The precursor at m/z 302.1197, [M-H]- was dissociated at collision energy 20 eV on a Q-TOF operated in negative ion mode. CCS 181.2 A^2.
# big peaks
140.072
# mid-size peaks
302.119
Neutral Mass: 303.1271
Formula: C17H18FNO3
Fragments: 140.072 C7H10NO2-
Smiles: O=C(O)C1CC2CCC1N2C(=O)C1CCc2cc(F)ccc21
